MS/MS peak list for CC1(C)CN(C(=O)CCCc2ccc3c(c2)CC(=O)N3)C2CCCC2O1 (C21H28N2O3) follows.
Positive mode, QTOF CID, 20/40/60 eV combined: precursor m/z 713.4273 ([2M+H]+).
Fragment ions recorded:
138.128[0.10]
156.137[0.13]
202.086[0.11]
224.164[0.04]
339.206[0.03]
357.218[1.00]
Ion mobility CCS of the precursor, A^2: 280.5
